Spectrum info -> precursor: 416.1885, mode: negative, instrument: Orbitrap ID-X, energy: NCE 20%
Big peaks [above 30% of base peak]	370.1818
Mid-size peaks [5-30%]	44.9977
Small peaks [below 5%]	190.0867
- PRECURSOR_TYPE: [M+HCOO]-
- Which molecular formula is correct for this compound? C22H26FNO3
- Propose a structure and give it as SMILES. Cc1cc(C)cc(C(O)CNC(=O)C2(c3ccc(F)cc3)CCOCC2)c1
